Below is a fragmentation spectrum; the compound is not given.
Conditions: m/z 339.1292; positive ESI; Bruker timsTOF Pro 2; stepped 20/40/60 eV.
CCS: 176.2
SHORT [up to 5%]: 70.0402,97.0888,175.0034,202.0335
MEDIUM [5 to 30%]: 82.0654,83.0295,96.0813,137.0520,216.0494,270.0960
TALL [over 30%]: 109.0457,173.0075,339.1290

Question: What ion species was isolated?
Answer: [M+H]+
Question: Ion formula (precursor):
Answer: C15H20FN4O2S+
Question: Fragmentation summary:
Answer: 270.0960 C13H17FNO2S+; 216.0494 C9H11FNO2S+; 173.0075 C7H6FO2S+; 109.0457 C7H6F+; 96.0813 C6H10N+
Question: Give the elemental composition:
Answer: C15H19FN4O2S
Question: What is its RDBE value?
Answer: 8
Question: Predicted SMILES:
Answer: Cc1ccc(S(=O)(=O)N2CCCC(Cn3cncn3)C2)cc1F
